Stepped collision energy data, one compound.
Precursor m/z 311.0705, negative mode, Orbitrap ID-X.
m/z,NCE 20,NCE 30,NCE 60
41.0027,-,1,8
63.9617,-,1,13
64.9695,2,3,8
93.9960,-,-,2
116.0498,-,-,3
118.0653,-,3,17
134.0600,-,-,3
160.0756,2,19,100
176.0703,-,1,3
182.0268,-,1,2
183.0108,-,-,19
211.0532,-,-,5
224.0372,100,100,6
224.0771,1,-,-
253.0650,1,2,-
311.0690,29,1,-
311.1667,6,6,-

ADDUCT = [M-H]-
FORMULA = C13H16N2O5S
SMILES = CC(=O)N1CCc2ccc(S(=O)(=O)N(C)CC(=O)O)cc21
